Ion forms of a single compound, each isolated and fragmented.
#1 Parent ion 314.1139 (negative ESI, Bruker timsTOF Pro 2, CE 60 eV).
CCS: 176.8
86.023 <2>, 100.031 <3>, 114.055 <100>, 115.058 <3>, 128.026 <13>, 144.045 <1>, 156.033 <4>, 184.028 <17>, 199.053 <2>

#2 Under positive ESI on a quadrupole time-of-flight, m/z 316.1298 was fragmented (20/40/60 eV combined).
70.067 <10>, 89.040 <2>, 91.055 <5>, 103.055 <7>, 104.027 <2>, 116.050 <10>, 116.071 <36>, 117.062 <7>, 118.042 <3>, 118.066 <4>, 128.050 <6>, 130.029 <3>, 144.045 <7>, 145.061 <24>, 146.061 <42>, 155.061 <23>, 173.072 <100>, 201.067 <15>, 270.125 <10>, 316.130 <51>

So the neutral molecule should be 315.1212 from 314.1139 as [M-H]-; 315.1225 from 316.1298 as [M+H]+.
Identify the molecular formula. C16H17N3O4
Identify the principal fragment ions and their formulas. from the [M+H]+ precursor, 270.125 C15H16N3O2+; 201.067 C11H9N2O2+; 173.072 C10H9N2O+; 155.061 C10H7N2+; 116.071 C5H10NO2+
In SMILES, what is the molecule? Cn1nc(CC(=O)N2CCCC2C(=O)O)c2ccccc2c1=O
